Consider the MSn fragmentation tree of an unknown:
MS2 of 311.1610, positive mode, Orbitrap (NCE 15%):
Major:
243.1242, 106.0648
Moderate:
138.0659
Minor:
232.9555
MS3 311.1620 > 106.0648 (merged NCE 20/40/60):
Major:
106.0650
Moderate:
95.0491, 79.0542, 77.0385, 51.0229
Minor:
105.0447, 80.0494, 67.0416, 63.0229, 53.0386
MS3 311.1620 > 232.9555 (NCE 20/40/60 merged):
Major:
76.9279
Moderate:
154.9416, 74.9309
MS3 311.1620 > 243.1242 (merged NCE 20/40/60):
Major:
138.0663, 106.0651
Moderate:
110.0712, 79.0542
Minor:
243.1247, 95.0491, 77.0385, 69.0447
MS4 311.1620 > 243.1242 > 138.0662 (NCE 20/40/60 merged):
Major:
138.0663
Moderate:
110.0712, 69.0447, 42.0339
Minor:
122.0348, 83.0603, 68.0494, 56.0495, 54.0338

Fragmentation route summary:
C16H19N6O+ -(C9H11N5O)-> C7H8N+
C16H19N6O+ -(C3H4N2)-> C13H15N4O+ -(C7H7N)-> C6H8N3O+
Q: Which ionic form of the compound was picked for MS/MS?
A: [M+H]+
Q: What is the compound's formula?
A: C16H18N6O
Q: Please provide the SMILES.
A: c1cc(NC(=O)Nc2cc(C)n(C)n2)ccc1Cn1ccnc1
